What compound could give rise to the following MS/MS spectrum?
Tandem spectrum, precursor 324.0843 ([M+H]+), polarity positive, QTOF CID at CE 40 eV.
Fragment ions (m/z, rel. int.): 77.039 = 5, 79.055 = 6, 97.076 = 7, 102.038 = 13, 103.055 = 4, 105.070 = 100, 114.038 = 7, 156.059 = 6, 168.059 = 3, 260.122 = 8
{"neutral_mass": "323.0762", "fragments": "156.059 C6H10N3S+, 105.070 C8H9+, 79.055 C6H7+", "formula": "C14H17N3O2S2", "smiles": "C1CCCN1c1nnc(S(=O)(=O)Cc2ccc(C)cc2)s1"}
